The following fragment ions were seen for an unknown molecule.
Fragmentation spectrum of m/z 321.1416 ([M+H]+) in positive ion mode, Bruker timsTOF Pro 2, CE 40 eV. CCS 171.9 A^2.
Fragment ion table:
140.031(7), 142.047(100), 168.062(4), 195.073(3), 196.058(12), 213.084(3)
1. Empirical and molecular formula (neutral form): C17H18F2N2O2
2. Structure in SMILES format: O=C(CC1C=CCC1)NC1CCN(c2c(F)cccc2F)C1=O
